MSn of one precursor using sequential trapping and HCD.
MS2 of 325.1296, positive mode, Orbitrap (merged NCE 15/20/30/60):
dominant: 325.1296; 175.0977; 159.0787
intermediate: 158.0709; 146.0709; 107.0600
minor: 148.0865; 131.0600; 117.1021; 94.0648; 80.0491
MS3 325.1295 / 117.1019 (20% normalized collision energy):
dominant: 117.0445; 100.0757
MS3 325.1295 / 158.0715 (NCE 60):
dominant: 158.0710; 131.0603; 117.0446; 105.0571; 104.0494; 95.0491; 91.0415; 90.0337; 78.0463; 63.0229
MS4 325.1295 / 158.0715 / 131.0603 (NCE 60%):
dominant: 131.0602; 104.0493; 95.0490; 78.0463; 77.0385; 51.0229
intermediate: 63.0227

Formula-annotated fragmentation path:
C17H17N4O3+, minus C8H9NO3 gives C9H8N3+, minus CHN gives C8H7N2+
What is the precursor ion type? [M+H]+. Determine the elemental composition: C17H16N4O3. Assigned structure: c1cn(-c2ccc(CNC(=O)c3cc(OC)ccc3O)cn2)cn1.
